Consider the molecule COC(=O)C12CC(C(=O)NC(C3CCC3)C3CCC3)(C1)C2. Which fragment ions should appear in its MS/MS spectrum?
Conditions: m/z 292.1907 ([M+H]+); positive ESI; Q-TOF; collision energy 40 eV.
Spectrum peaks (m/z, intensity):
<pre>
mz=77.0392 int=0.18 C6H5+
mz=79.0548 int=0.48 C6H7+
mz=81.0705 int=1.00 C6H9+
mz=95.0498 int=0.65 C6H7O+
mz=97.0655 int=0.36 C6H9O+
mz=110.0607 int=0.12 C6H8NO+
mz=125.0603 int=0.13 C7H9O2+
mz=138.0555 int=0.09 C7H8NO2+
</pre>
